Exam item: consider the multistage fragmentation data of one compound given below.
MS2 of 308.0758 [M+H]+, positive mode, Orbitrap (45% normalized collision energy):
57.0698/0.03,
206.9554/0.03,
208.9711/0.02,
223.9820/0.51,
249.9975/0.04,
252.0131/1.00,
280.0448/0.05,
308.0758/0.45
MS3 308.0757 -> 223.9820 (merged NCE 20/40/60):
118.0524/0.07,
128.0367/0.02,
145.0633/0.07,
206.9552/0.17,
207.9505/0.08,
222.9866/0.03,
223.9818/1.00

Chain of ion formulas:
C14H19BrN3+ -(C6H12)-> C8H7BrN3+
- Formula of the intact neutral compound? C14H18BrN3
- What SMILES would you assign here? CCCCN(CC)c1ncnc2ccc(Br)cc12
- State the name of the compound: 6-bromo-N-butyl-N-ethylquinazolin-4-amine
